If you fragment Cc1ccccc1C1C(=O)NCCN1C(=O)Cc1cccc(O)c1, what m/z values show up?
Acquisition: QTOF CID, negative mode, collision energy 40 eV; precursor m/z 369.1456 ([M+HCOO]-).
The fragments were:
TALL [30-100%]: m/z 133.0293 [C8H5O2-]
MEDIUM [5-30%]: m/z 189.1025 [C11H13N2O-]
SHORT [0-5%]: m/z 107.0507 [C7H7O-],323.1495
